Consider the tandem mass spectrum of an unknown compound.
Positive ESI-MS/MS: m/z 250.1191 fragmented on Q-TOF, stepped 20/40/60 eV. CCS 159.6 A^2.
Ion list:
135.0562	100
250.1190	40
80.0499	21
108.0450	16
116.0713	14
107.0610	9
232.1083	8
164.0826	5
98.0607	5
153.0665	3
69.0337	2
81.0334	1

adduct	[M+H]+
formula	C12H15N3O3
rdbe	7
groups	carboxylic acid; amide; pyrimidine
smiles	CCc1ncncc1C(=O)NCC1(C(=O)O)CC1
